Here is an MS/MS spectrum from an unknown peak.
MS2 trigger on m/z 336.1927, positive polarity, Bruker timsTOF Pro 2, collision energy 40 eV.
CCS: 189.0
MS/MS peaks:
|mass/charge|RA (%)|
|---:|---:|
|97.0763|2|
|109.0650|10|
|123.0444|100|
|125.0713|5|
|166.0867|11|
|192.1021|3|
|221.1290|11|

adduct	[M+H]+
formula	C17H25N3O4
smiles	Cc1cc(C)c(C(=O)N2CCN(CC(=O)N3CCOCC3)CC2)o1
